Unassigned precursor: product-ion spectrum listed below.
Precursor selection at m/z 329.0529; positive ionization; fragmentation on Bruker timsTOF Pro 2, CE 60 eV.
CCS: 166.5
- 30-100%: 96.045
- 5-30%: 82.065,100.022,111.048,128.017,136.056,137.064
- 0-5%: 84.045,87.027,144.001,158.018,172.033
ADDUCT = [M+H]+
NEUTRAL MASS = 328.0449
PRECURSOR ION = C14H15ClFN2O2S+
FRAGMENTS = 172.033 C8H8ClFN+; 158.018 C7H6ClFN+; 136.056 C8H7FN+; 96.045 C5H6NO+; 84.045 C4H6NO+
FORMULA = C14H14ClFN2O2S
RDBE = 8
GROUPS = amide, thioether, benzene ring, aryl fluoride, aryl chloride
SMILES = Cc1cc(CSC(C)C(=O)Nc2ccc(F)cc2Cl)on1
